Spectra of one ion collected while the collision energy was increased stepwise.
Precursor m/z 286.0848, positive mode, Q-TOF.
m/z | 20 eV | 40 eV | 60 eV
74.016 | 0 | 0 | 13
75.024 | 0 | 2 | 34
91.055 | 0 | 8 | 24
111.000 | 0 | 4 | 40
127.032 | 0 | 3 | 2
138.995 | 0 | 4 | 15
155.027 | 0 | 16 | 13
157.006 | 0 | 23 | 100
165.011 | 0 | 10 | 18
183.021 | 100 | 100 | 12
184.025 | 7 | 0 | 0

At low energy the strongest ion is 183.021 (C9H8ClO2+), but at high energy 157.006 (C7H6ClO2+) outgrows it.
Adduct: [M+H]+
Fragments: 183.021 C9H8ClO2+, 165.011 C9H6ClO+, 157.006 C7H6ClO2+, 155.027 C8H8ClO+, 138.995 C7H4ClO+, 111.000 C6H4Cl+, 91.055 C7H7+, 75.024 C6H3+
Formula: C13H16ClNO4
Name: 2-{[(8-chloro-2,3-dihydro-1,4-benzodioxin-6-yl)methyl](methyl)amino}propanoic acid
Smiles: CC(C(=O)O)N(C)Cc1cc(Cl)c2c(c1)OCCO2
